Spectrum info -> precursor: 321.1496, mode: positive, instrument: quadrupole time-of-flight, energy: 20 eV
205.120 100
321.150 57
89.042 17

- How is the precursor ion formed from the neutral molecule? [M+H]+
- Neutral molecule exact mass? 320.1419
- Which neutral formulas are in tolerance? C15H26Cl2N2O (+0.3 ppm), C9H23F2N4O4P (-0.5 ppm), C14H20N6OS (+1.2 ppm), C9H15F3N10 (-3.1 ppm), C14H25FN2OS2 (+9.7 ppm); 40 CHNOPSFCl formulas within 10 ppm
- Neutral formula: C14H20N6OS
- Precursor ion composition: C14H21N6OS+
- Peak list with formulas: 205.120 C9H13N6+, 89.042 C4H9S+
- Canonical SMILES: CCC(SC)C(=O)N1CCN(c2cncc3ncnn23)CC1
